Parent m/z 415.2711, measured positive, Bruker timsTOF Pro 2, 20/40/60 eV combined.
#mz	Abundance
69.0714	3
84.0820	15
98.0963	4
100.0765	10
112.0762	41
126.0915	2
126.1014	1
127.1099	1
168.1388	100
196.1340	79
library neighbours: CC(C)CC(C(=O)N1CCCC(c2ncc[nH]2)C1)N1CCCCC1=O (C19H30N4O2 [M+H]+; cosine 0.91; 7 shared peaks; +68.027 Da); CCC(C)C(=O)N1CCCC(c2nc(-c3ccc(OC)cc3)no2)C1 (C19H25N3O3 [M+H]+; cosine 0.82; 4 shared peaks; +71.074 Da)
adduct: [M+H]+
formula: C23H34N4O3
fragments: 196.1340 C11H18NO2+, 168.1388 C10H18NO+, 112.0762 C6H10NO+, 100.0765 C5H10NO+, 84.0820 C5H10N+
diagnostic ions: 84.0820 = tetrahydropyridinium (piperidine type)
groups: amide, lactam, pyridine, piperidine
smiles: CC(C)CC(C(=O)N1CCC(CNC(=O)c2ccccn2)CC1)N1CCCCC1=O
